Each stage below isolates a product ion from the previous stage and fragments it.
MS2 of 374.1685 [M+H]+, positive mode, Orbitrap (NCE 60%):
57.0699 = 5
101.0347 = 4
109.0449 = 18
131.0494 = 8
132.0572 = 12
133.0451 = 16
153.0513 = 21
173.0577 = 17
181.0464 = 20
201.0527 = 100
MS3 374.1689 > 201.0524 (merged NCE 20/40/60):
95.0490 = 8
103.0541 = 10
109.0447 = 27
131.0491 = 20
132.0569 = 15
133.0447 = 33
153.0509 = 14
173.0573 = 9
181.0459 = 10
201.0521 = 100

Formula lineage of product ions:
C17H23F3N3O3+ -(C7H15N3O2)-> C10H8F3O+
Formula	C17H22F3N3O3
Smiles	CC(C)(C)NC(=O)NC(=O)CNC1Cc2ccccc2OC1C(F)(F)F
